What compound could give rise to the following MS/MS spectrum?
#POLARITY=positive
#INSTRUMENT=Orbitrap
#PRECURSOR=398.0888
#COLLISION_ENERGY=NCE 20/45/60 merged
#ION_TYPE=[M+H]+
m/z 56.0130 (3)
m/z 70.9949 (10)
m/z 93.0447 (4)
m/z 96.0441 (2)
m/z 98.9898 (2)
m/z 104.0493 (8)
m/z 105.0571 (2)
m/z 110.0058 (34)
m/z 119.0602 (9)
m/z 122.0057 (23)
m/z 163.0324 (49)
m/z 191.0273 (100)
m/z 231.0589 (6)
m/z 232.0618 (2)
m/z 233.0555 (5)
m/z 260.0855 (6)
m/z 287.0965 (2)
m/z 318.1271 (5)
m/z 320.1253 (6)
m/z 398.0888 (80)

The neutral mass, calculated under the [M+H]+ assumption, is 398.0888 - 1.0073 = 397.0815 Da.
Of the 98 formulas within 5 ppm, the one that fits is C16H14F3N5O2S (-1.3 ppm, RDBE 11).
Interpretation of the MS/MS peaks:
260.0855 C13H14N3OS+, loss of C3HF3N2O
231.0589 C12H11N2OS+, loss of C4H4F3N3O
191.0273 C9H7N2OS+, loss of C7H8F3N3O
163.0324 C8H7N2S+, loss of C8H8F3N3O2
110.0058 C5H4NS+, loss of C11H11F3N4O2
93.0447 C5H5N2+, loss of C11H10F3N3O2S
Proposed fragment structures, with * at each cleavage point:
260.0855 *C1CCN(C(=O)c2sc(-n3cccc3)nc2C)C1
191.0273 *C(=O)c1sc(-n2cccc2)nc1C
163.0324 *c1sc(-n2cccc2)nc1C
The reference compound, Cc1nc(-n2cccc2)sc1C(=O)N1CCC(c2noc(C(F)(F)F)n2)C1, has the formula C16H14F3N5O2S.
